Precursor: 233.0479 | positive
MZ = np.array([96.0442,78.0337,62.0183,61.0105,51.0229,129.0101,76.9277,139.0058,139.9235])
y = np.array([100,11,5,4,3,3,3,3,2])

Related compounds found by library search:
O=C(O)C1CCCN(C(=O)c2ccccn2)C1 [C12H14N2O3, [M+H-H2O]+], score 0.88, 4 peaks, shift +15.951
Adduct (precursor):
[M+H]+
Empirical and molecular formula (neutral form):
C12H9ClN2O
Which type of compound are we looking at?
Benzenoids > Benzene and substituted derivatives > Anilides
Assigned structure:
O=C(Nc1cccc(Cl)c1)c1ccccn1
Can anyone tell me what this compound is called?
2-picolinic-acid 3-chloroaniline
MS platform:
Orbitrap ID-X
Collision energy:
NCE 60
